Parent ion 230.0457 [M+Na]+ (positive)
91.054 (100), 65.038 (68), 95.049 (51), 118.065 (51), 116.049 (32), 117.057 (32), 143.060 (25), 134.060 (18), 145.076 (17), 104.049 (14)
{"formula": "C7H13NO4S", "precursor_ion": "C7H13NNaO4S+", "fragments": "95.049 C6H7O+, 65.038 C5H5+", "smiles": "CS(=O)(=O)N1CCCCC1C(=O)O", "name": "1-(methylsulfonyl)piperidine-2-carboxylic acid", "instrument": "Orbitrap ID-X", "collision_energy": "NCE 60"}
